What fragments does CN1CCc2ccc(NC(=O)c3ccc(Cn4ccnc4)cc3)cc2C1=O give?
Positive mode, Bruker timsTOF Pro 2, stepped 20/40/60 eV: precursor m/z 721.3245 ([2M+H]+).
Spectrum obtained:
293.128: 18% <C18H17N2O2+> / 361.167: 100% <C21H21N4O2+>
